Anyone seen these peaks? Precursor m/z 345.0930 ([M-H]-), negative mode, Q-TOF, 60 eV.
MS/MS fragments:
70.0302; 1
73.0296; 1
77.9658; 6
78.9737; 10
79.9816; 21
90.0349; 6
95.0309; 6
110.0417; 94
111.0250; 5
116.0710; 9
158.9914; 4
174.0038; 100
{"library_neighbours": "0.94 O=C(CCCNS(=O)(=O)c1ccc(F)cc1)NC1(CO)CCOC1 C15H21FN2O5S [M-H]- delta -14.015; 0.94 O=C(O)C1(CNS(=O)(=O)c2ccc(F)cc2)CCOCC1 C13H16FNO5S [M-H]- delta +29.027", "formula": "C14H19FN2O5S", "groups": "carboxylic acid; amide; sulfonamide; benzene ring; aryl fluoride", "smiles": "O=S(=O)(NCCC(=O)NC(C)C(C)C(=O)O)c1ccc(F)cc1"}
